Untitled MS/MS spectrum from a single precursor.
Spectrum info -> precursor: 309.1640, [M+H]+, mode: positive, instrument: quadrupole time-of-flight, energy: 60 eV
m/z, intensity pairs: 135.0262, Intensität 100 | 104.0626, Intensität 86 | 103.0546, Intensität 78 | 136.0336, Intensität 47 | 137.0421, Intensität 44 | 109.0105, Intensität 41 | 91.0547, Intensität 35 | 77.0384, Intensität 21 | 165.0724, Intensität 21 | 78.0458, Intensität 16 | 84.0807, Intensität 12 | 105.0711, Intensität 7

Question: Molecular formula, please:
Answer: C16H24N2O2S
Question: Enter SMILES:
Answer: CCSc1ccc(C(C)NC(=O)N2CCCC(O)C2)cc1
